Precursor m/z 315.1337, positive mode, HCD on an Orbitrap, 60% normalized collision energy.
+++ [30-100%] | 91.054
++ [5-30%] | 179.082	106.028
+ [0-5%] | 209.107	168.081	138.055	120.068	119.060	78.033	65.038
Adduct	[M+H]+
Formula	C17H18N2O4
Smiles	COC(=O)C(=Cc1cnc(C)n1Cc1ccccc1)CC(=O)O
